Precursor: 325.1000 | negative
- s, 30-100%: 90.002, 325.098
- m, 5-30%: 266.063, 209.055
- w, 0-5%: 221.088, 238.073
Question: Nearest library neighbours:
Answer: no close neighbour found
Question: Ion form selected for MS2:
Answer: [M-H]-
Question: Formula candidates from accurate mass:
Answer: C9H17F2N6O3P (+1.5 ppm), C14H19F4O2P (+4.3 ppm), C18H18N2O2S (-5.0 ppm), C26H14 (-7.0 ppm); 63 CHNOPSFCl formulas within 10 ppm
Question: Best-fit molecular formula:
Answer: C18H18N2O2S
Question: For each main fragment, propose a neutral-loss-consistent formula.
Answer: 266.063 C16H12NOS-; 90.002 C2H4NOS-
Question: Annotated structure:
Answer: S(CC(N)=O)CC(=O)N(C)C1c2ccccc2-c2ccccc21
Question: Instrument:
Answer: Bruker timsTOF Pro 2
Question: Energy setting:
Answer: 20 eV
Question: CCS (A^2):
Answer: 174.7
